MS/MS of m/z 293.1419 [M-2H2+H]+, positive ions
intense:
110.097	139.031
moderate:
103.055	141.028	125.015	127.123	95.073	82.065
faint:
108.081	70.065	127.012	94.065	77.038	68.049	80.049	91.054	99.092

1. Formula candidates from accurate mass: C12H26FN2O3P (-2.0 ppm), C13H26ClFN2O2 (-2.6 ppm), C14H24N4OS (-3.9 ppm), C17H20N4O (+7.5 ppm), C11H25FN4O2S (-7.8 ppm); 20 CHNOPSFCl formulas within 10 ppm
2. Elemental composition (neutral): C14H24N4OS
3. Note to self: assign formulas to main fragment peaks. 139.031 C6H7N2S+, 125.015 C5H5N2S+, 110.097 C7H12N+
4. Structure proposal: CCc1nsc(NC2CCN(C3CCOCC3)CC2)n1
5. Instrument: Bruker timsTOF Pro 2
6. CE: 40 eV
7. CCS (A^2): 164.4
